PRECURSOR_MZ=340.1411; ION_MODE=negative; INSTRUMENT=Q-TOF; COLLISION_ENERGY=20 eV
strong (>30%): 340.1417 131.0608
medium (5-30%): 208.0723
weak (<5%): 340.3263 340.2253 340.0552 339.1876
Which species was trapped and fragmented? [M-H]-. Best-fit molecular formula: C17H19N5O3. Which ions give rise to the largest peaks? 208.0723 C9H10N3O3-, 131.0608 C8H7N2-. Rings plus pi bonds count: 11. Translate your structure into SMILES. Cn1cc(OC2COCC2NC(=O)Cn2cc3ccccc3n2)cn1.
